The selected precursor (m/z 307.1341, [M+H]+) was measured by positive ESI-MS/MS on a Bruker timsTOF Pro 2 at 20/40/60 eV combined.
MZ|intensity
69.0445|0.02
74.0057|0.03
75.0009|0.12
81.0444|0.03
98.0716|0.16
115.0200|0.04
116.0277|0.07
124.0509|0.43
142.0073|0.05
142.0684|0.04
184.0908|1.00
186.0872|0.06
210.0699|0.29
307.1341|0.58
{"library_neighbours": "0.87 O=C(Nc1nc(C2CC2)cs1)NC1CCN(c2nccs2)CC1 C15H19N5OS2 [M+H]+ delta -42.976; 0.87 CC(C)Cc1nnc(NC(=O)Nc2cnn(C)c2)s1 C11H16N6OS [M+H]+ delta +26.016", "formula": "C13H18N6OS", "fragments": "210.0699 C9H12N3OS+; 184.0908 C8H14N3S+; 124.0509 C5H6N3O+", "smiles": "Cn1cc(NC(=O)Nc2nnc(CC3CCCC3)s2)cn1"}
